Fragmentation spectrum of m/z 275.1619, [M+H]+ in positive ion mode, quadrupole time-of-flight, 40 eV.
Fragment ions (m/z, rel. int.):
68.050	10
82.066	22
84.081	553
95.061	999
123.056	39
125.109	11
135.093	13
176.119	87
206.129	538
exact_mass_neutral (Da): 274.1542
Precursor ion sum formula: C13H19N6O+
Dominant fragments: 206.129 C11H16N3O+, 95.061 C5H7N2+, 84.081 C5H10N+
What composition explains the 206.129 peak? C11H16N3O+
Which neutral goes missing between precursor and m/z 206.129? C2H3N3
What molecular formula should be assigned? C13H18N6O
Calculate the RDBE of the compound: 8
Which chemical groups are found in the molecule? amide, pyrrolidine, pyrazole
Structure, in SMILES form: Cn1cc(CC(=O)N2CCCC2Cn2ccnn2)cn1
